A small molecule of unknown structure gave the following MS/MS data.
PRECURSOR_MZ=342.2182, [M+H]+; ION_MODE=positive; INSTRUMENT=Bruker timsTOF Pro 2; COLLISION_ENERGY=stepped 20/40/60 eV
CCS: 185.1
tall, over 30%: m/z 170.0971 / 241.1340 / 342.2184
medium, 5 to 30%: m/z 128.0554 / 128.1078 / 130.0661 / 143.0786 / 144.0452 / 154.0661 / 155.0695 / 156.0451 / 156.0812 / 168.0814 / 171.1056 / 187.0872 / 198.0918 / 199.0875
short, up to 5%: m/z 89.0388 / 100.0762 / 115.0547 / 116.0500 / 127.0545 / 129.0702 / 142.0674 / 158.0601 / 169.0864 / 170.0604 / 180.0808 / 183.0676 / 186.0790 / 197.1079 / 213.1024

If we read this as [M+H]+, the neutral should be 342.2182 - 1.0073 = 341.2109 Da.
28 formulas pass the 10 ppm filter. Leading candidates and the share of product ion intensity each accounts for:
C11H29FN7O2P +1.4 ppm, 77%
C20H27N3O2 +1.7 ppm, 93%
C10H25F2N9O2 +2.9 ppm, 76%
Formula C20H27N3O2 matches the most product ion signal (+1.7 ppm, 9 rings plus double bonds).
Peak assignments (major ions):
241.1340 C15H17N2O+, loss of C5H11NO
199.0875 C12H11N2O+, loss of C8H17NO
198.0918 C13H12NO+, loss of C7H16N2O
187.0872 C11H11N2O+, loss of C9H17NO
170.0971 C12H12N+, loss of C8H16N2O2
156.0812 C11H10N+, loss of C9H18N2O2
144.0452 C9H6NO+, loss of C11H22N2O
Which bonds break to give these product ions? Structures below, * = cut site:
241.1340 *CCNC(=O)c1cc2ccccc2n1CC1CC1
199.0875 *CCNC(=O)c1cc2ccccc2n1C*
198.0918 *C(=O)c1cc2ccccc2n1CC1CC1
170.0971 *c1cc2ccccc2n1CC1CC1
Our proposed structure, O=C(NCCN1CCCOCC1)c1cc2ccccc2n1CC1CC1, matches the formula C20H27N3O2.
